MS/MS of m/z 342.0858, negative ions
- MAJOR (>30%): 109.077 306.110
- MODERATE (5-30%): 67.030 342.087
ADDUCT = [M+Cl]-
CANDIDATE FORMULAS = C12H19F2N3O2S (-0.7 ppm), C10H21F3NO4P (+1.2 ppm), C14H17N3O5 (-1.4 ppm), C9H18ClN7O3 (+1.4 ppm), C9H20F3N3O3S (-4.4 ppm); 17 CHNOPSFCl formulas within 5 ppm
FORMULA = C12H19F2N3O2S
SMILES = O=S(=O)(NC1CCC(F)(F)CC1)c1cnn(C(C)C)c1
INSTRUMENT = Orbitrap ID-X
COLLISION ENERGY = merged NCE 15/20/60
